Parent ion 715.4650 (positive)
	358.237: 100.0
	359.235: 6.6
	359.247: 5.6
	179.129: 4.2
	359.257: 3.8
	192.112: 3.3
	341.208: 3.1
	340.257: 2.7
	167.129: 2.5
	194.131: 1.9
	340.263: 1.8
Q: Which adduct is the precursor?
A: [2M+H]+
Q: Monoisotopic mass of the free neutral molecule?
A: 357.2277
Q: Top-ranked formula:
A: C18H27N7O
Q: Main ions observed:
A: 358.237 C18H28N7O+; 192.112 C10H14N3O+; 179.129 C9H15N4+
Q: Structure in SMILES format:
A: Cc1c(C2CNCC2C(=O)N2CCN(c3cnn(C)c3)CC2)cnn1C
Q: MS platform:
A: Bruker timsTOF Pro 2
Q: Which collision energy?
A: 20/40/60 eV combined
Q: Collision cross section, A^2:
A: 267.0
